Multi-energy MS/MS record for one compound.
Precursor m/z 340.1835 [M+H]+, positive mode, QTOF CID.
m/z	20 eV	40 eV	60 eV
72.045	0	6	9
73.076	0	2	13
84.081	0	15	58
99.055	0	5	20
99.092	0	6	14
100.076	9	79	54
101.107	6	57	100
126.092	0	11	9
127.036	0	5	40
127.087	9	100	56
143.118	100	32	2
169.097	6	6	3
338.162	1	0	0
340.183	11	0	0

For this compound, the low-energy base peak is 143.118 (C7H15N2O+) and the high-energy base peak is 101.107 (C5H13N2+).
1. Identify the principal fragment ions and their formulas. 143.118 C7H15N2O+; 127.087 C6H11N2O+; 127.036 C7H5F2+; 126.092 C7H12NO+; 101.107 C5H13N2+; 100.076 C5H10NO+; 99.092 C5H11N2+; 99.055 C4H7N2O+
2. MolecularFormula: C17H23F2N3O2
3. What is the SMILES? CC(=O)N1CCCN(C(=O)NCC(C)c2ccc(F)c(F)c2)CC1
